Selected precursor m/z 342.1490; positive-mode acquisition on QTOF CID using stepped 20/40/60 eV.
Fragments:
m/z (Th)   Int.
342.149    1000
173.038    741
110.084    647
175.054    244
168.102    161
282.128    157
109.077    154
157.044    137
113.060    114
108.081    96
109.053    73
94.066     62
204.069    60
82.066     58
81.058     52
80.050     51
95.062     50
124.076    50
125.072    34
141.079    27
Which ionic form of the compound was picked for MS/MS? [M+H]+
Elemental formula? C15H23N3O4S
Which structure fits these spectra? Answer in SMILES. COC(=O)C1(N(C2CC2)S(=O)(=O)c2c(C)nn(C)c2C)CCC1
